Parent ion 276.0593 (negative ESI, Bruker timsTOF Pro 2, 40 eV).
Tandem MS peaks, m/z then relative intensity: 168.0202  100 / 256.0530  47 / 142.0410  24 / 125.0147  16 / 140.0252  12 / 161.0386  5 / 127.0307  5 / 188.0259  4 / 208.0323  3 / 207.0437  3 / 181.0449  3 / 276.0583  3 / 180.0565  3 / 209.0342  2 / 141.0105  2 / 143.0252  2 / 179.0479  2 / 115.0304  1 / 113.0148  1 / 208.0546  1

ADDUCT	[M-H]-
NEUTRAL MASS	277.0663
PRECURSOR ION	C13H8F2N3O2-
FRAGMENTS	256.0530 C13H7FN3O2-; 168.0202 C9H2N3O-; 142.0410 C8H4N3-
FORMULA	C13H9F2N3O2
RDBE	10
SMILES	O=C(Nc1ccc2[nH]c(C(F)F)nc2c1)c1ccco1
